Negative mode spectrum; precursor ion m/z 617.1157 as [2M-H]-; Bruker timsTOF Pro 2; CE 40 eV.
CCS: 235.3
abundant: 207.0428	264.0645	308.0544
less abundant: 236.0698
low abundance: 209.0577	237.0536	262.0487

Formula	C15H10F3NO3
Groups	carboxylic acid; amide; benzene ring; aryl fluoride
Name	2-({3',4',5'-trifluoro-[1,1'-biphenyl]-4-yl}formamido)acetic acid
Smiles	O=C(O)CNC(=O)c1ccc(-c2cc(F)c(F)c(F)c2)cc1
